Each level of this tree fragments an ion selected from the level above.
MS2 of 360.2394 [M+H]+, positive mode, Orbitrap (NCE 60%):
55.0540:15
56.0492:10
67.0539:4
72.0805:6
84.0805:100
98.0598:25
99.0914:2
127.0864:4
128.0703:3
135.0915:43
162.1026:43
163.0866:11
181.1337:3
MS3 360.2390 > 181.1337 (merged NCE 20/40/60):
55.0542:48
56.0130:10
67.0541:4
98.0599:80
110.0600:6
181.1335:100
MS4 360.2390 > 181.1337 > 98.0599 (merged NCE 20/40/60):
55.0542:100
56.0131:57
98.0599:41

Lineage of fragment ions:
C19H30N5O2+ -(C9H13N3O)-> C10H17N2O+ -(C5H9N)-> C5H8NO+
1. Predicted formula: C19H29N5O2
2. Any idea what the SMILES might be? C(C(=O)NC1CCCN(C(=O)N2CCCC2)C1)c1n[nH]c2c1CCCC2
